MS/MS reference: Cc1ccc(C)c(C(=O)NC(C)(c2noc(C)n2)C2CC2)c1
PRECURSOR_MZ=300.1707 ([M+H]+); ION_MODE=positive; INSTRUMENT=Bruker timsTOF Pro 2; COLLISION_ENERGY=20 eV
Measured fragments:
over 30%	133.0657 [C9H9O+] / 151.0877 [C8H11N2O+] / 150.0920 [C9H12NO+]
5 to 30%	300.1703 [C17H22N3O2+] / 109.0767 [C6H9N2+] / 107.0865 [C8H11+] / 105.0707 [C8H9+]
up to 5%	92.0501 [C6H6N+] / 216.1379 [C14H18NO+] / 169.0983
CCS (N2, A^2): 171.3
